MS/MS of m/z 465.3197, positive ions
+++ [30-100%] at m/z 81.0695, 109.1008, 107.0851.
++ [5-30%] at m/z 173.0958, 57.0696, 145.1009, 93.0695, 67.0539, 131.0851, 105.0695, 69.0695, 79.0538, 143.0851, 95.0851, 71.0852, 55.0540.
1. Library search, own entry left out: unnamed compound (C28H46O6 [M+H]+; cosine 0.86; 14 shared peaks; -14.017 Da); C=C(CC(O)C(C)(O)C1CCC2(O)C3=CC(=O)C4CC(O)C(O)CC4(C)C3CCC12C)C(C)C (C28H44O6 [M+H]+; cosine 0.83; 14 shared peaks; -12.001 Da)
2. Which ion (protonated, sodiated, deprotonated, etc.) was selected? [M+H]+
3. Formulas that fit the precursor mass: C26H39F3N4 (-0.6 ppm), C27H44O6 (-2.9 ppm), C23H40F4N4O (-3.0 ppm), C28H48OS2 (-4.8 ppm); 25 CHNOPSFCl formulas within 5 ppm
4. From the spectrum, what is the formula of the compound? C27H44O6
5. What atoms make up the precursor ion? C27H45O6+
6. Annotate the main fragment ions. 109.1008 C8H13+, 107.0851 C8H11+, 81.0695 C6H9+
7. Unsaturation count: 6
8. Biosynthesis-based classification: Terpenoids > Steroids
9. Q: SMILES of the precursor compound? CC(C)CCC(O)C(C)(O)C1CCC2(O)C3=CC(=O)C4CC(O)C(O)CC4(C)C3CCC12C
10. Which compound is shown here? Ponasterone A
11. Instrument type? Orbitrap ID-X
12. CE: NCE 60
